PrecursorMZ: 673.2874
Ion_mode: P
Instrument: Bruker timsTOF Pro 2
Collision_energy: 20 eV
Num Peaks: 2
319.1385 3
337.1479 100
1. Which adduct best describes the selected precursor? [2M+H]+
2. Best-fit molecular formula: C16H18F2N4O2
